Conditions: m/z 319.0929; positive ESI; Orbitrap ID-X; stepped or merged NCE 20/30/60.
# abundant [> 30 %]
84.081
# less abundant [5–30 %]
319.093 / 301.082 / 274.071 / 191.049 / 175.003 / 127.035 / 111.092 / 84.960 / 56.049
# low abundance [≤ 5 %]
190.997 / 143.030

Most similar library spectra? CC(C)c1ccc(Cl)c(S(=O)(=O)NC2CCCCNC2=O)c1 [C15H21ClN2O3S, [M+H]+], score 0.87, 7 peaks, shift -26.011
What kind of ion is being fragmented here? [M+H]+
What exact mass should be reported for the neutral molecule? 318.0850
Anyone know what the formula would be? C13H16F2N2O3S
Exercise: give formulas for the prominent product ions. 175.003 C7H5F2OS+; 127.035 C7H5F2+; 84.081 C5H10N+
Name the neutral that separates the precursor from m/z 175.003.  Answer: C6H12N2O2
Compound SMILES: Fc1cc(C)c(F)cc1S(=O)(=O)NC1CCCCNC1=O
